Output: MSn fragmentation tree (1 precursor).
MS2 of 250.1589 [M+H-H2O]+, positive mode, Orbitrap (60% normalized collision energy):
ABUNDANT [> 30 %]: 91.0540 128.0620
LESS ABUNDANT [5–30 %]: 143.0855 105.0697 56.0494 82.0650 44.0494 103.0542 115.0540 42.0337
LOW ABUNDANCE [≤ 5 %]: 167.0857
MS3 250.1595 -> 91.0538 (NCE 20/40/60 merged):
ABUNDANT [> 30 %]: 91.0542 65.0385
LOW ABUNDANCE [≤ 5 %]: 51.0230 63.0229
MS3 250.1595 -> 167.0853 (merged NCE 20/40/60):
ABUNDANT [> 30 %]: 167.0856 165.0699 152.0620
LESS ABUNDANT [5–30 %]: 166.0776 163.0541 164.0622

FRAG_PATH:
C18H20N+ -(C11H13N)-> C7H7+
C18H20N+ -(C5H9N)-> C13H11+
Empirical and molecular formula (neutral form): C18H21NO. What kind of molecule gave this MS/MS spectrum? Diphenylmethanes. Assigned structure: OC(c1ccccc1)(c1ccccc1)C1CCNCC1. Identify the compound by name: Azacyclonol.
